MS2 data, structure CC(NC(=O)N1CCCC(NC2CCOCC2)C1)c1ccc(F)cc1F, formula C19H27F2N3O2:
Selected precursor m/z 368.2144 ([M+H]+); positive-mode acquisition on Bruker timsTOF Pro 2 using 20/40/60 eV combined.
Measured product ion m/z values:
strong (>30%): 84.0809 127.0872 368.2159
medium (5-30%): 101.0390 121.0452 141.0517 211.1445 228.1713 267.1311
weak (<5%): 82.0652 110.0604 139.0871
CCS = 184.7
